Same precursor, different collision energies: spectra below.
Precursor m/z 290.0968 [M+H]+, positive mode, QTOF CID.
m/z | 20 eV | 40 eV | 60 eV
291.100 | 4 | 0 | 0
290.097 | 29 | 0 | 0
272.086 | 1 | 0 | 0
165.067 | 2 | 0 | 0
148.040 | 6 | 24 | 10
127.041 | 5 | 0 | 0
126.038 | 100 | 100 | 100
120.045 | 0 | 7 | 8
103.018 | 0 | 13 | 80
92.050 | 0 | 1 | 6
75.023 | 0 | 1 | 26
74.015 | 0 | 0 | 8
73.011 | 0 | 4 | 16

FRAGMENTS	148.040 C8H6NO2+, 126.038 C6H8NS+, 103.018 C7H3O+, 75.023 C6H3+
FORMULA	C14H15N3O2S
SMILES	c1(C(N)=O)ccc(C(=O)NCCc2nc(C)cs2)cc1
NAME	N1-[2-(4-methyl-1,3-thiazol-2-yl)ethyl]benzene-1,4-dicarboxamide
